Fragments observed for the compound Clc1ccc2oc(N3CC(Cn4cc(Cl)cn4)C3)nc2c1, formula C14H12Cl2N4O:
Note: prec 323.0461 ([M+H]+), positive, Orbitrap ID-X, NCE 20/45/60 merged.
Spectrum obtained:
strong (>30%): 181.016 221.048 323.046
medium (5-30%): 115.006 155.037
weak (<5%): 119.060 126.994 154.005
